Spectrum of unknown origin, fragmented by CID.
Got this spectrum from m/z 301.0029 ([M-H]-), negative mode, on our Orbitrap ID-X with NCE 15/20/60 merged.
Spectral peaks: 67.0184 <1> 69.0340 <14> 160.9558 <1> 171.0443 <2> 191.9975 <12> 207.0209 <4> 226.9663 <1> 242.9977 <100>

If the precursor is [M-H]-, then M = 301.0029 + 1.0073 = 302.0102 Da.
Only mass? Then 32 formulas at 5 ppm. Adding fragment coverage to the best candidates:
C7H13Cl2N4O3P -0.2 ppm, 100%
C11H8ClFN2O5 -1.3 ppm, 99%
C6H9Cl2FN6O3 +1.5 ppm, 100%
C12H12ClO5P -3.0 ppm, 100%
C13H12Cl2O4 -3.6 ppm, 100%
Coverage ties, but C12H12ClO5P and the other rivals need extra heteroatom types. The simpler C13H12Cl2O4 is right (-3.6 ppm; RDBE 7).
Top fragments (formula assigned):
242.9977 C11H9Cl2O2-, loss of C2H2O2
207.0209 C11H8ClO2-, loss of C2H3ClO2
191.9975 C10H5ClO2-, loss of C3H6ClO2
69.0340 C4H5O-, loss of C9H6Cl2O3
Substructures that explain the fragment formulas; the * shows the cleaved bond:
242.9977 *Oc1ccc(C(=O)C(=C)CC)c(Cl)c1Cl
69.0340 *CC(=C)C(*)=O
Class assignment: Benzene and substituted derivatives / Phenoxyacetic acid derivatives
Here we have Ethacrynic acid, C13H12Cl2O4, whose SMILES is C=C(CC)C(=O)c1ccc(OCC(=O)O)c(Cl)c1Cl.
